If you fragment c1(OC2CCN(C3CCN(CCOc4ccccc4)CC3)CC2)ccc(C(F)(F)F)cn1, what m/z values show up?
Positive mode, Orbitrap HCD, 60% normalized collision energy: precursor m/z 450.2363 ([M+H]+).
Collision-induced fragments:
- Strong (above 30% of base peak): 176.1070 [C11H14NO+]; 111.1041 [C7H13N+]; 96.0806 [C6H10N+]; 204.1384 [C13H18NO+]; 70.0649 [C4H8N+]
- Medium (5-30%): 133.0647 [C9H9O+]; 121.0647 [C8H9O+]; 135.0803 [C9H11O+]; 83.0727 [C5H9N+]; 124.1119 [C8H14N+]; 105.0697 [C8H9+]; 150.0913 [C9H12NO+]
